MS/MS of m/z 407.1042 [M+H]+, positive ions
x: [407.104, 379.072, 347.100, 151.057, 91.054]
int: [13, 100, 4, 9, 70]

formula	C20H17F3N2O2S
fragments	379.072 C18H14F3N2O2S+; 91.054 C7H7+
name	BETP
smiles	CC[S+]([O-])c1nc(-c2cccc(OCc3ccccc3)c2)cc(C(F)(F)F)n1
instrument	Orbitrap ID-X
collision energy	NCE 20
